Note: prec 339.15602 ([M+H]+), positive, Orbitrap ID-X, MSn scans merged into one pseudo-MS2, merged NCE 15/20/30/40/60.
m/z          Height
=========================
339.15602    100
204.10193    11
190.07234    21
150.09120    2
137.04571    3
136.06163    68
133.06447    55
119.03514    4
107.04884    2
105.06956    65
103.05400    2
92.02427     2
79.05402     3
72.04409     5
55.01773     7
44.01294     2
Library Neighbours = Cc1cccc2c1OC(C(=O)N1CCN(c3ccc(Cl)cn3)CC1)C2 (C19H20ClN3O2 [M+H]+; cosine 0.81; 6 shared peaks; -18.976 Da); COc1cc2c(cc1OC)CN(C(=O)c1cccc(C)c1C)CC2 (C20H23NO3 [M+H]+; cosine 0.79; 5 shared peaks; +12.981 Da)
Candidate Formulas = C17H18N6O2 (-1.1 ppm), C15H28FO3PS (+2.0 ppm), C12H21F3N6S (-3.9 ppm); 27 CHNOPSFCl formulas within 5 ppm
Formula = C17H18N6O2
Smiles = Nc1ncnc2c1ncn2CCC(=O)NC1COc2ccccc2C1
